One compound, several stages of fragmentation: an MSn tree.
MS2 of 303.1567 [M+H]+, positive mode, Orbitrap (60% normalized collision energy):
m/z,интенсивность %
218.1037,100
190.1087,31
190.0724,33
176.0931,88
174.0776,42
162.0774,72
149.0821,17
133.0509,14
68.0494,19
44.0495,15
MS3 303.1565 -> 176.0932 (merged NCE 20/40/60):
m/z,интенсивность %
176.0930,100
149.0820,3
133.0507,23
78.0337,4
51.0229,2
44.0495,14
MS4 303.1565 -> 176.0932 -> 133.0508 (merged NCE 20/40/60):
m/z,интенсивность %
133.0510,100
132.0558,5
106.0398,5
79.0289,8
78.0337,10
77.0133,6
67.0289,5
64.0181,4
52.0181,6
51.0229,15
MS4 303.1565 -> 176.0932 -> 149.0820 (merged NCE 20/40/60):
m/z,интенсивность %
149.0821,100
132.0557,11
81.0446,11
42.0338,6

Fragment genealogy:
C14H19N6O2+ -(C6H9NO2)-> C8H10N5+ -(C2H5N)-> C6H5N4+
C14H19N6O2+ -(C6H9NO2)-> C8H10N5+ -(CHN)-> C7H9N4+
Formula	C14H18N6O2
Smiles	Cn1ncc2c(N3CCOC(C(=O)NC4CC4)C3)ncnc21
